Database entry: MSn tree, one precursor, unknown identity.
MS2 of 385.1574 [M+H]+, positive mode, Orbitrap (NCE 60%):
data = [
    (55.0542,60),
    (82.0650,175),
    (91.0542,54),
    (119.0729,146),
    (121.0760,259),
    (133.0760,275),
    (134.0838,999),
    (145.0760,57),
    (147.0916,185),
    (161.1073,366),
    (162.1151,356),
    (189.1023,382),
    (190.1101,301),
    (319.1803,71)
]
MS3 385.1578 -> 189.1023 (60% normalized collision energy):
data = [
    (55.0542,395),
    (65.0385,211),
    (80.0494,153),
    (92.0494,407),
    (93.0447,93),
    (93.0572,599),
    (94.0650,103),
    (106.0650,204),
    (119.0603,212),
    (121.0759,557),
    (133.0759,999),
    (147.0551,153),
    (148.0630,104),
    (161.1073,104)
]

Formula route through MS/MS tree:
C21H25N2O3S+ -(C10H12O2S)-> C11H13N2O+
{"formula": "C21H24N2O3S", "smiles": "O=C1CCCCN1c1cccc(NS(=O)(=O)c2ccc3c(c2)CCCC3)c1"}
